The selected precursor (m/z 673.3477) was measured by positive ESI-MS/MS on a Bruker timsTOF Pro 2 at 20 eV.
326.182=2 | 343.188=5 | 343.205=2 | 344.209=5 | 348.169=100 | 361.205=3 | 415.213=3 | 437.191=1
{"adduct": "[2M+Na]+", "formula": "C19H23N3O2"}
